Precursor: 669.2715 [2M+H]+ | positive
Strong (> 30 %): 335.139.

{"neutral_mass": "334.1317", "formula": "C20H18N2O3", "fragments": "335.139 C20H19N2O3+", "instrument": "Bruker timsTOF Pro 2", "collision_energy": "20 eV", "ccs": "258.8"}
